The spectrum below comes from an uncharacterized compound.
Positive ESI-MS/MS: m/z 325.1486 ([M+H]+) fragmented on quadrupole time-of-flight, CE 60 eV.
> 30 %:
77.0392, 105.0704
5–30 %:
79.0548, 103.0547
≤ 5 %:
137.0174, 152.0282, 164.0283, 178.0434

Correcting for [M+H]+, the parent compound comes out at 325.1486 - 1.0073 = 324.1413 Da.
Within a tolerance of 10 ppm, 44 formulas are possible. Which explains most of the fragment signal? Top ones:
C18H20N4S +1.4 ppm, 100%
C17H25ClN2S -4.2 ppm, 100%
C15H24N4S2 -9.0 ppm, 100%
Spectrum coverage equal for C18H20N4S and C15H24N4S2. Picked C18H20N4S, +1.4 ppm, RDBE 11.
Explained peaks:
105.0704 C8H9+, loss of C10H12N4S
103.0547 C8H7+, loss of C10H14N4S
79.0548 C6H7+, loss of C12H14N4S
77.0392 C6H5+, loss of C12H16N4S; phenyl
Suggested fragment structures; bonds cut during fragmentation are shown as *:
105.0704 *Cc1ccccc1C
103.0547 *Cc1ccccc1C
79.0548 *c1ccccc1*
77.0392 *c1ccccc1*
Taken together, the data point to Cc1ccccc1CN1CCN(c2nc3cccnc3s2)CC1 (C18H20N4S).
